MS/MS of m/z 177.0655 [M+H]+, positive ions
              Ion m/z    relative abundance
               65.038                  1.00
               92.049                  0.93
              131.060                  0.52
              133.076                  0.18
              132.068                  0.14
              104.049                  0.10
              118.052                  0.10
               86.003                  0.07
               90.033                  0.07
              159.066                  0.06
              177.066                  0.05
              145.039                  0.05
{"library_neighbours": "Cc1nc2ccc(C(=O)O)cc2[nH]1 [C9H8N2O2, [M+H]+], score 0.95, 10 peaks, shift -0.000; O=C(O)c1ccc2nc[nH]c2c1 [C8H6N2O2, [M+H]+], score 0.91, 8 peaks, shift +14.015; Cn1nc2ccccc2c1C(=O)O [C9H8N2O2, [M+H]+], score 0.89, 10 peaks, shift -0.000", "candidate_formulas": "C9H8N2O2 (-2.0 ppm), C4H9ClN6 (+2.8 ppm)", "formula": "C9H8N2O2", "smiles": "c1(C(=O)O)ccc2c(c1)ncn2C", "instrument": "Orbitrap ID-X", "collision_energy": "NCE 60%"}
